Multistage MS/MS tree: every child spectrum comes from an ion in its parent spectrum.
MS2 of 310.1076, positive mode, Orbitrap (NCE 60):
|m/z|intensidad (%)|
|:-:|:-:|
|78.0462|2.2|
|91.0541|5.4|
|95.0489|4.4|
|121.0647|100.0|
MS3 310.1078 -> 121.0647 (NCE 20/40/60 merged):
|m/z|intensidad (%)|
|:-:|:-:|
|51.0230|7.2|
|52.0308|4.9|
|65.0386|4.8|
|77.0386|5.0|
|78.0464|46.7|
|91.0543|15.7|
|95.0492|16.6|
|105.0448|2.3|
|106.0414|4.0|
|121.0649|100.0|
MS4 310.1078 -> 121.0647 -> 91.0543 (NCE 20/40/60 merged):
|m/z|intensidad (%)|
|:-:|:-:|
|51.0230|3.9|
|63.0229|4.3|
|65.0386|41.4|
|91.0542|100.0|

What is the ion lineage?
C18H16NO4+ -(C10H7NO3)-> C8H9O+ -(CH2O)-> C7H7+
Adduct	[M+H]+
Formula	C18H15NO4
Smiles	O(C)c1ccc(Cn2cc(C(=O)O)c(=O)c3ccccc32)cc1
Name	BQCA
